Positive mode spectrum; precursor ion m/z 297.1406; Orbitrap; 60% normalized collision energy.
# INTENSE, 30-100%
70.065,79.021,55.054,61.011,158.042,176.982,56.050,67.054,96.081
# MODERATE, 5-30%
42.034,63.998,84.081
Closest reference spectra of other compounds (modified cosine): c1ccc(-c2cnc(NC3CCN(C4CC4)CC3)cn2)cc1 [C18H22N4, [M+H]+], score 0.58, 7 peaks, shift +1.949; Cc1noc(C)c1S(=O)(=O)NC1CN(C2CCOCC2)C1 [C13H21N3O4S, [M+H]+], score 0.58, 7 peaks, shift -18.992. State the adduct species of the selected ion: [M+H-H2O]+. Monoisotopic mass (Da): 314.1442. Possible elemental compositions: C15H20F2N2O3 (-1.0 ppm), C10H18N8O4 (-3.9 ppm), C8H17F3N8O2 (+3.9 ppm); 22 CHNOPSFCl formulas within 5 ppm. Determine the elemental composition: C15H20F2N2O3. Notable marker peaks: 84.081 = tetrahydropyridinium (piperidine type). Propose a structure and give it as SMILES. C1CC(O)(CC)CCN1C(=O)Nc1cc(F)c(F)cc1OC.
